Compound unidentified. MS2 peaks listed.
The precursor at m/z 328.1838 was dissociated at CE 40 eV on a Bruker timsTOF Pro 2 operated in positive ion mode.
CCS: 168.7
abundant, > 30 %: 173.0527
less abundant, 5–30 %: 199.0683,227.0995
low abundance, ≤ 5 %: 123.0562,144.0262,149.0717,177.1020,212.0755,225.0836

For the [M+H]+ case the neutral comes to 328.1838 - 1.0073 = 327.1765 Da.
Mass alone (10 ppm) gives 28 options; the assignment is C16H23F2N3O2, error +2.1 ppm, RDBE 6.
Diagnostic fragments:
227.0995 C11H13F2N2O+, loss of C5H11NO
199.0683 C9H9F2N2O+, loss of C7H15NO
173.0527 C7H7F2N2O+, loss of C9H17NO
Result: 4-{1-[5-(difluoromethoxy)pyridin-2-yl]piperidin-4-yl}-2-methylmorpholine | C16H23F2N3O2 | CC1CN(C2CCN(c3ccc(OC(F)F)cn3)CC2)CCO1
